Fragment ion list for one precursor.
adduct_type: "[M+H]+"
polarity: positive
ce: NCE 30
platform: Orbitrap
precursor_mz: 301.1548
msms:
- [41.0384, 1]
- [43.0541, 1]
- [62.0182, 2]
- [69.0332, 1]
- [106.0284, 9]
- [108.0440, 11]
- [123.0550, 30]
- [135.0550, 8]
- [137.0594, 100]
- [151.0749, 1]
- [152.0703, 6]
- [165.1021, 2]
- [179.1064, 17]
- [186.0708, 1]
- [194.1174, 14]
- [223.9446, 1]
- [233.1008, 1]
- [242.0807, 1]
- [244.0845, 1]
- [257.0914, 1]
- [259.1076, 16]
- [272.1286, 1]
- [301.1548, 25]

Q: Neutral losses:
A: C3H6 (propene) to 259.1076
Q: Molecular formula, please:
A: C17H20N2O3
Q: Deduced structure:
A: CCCOc1ccc(CNC(=O)c2cccnc2)cc1OC
